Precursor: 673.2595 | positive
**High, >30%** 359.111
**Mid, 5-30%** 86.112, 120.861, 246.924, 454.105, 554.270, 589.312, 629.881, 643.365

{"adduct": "[2M+H]+", "formula": "C15H20N4O3S", "smiles": "O=S(=O)(c1nnc(-c2ccccc2C)n1C)C(C)C(=O)N(C)C", "instrument": "Bruker timsTOF Pro 2", "collision_energy": "20 eV", "ccs": "243.0"}
